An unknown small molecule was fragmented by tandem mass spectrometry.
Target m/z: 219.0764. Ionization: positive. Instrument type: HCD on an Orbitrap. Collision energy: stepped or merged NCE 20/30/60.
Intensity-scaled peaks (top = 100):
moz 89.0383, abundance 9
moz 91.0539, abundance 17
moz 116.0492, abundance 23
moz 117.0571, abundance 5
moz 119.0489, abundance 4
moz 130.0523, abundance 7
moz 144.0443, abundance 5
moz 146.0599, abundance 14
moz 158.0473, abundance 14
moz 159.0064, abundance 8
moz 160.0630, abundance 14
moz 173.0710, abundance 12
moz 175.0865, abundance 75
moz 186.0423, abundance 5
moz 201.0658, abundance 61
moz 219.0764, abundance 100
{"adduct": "[M+H]+", "formula": "C11H10N2O3", "groups": "carboxylic acid; benzene ring", "smiles": "Cn1nc(CC(=O)O)c2ccccc2c1=O"}
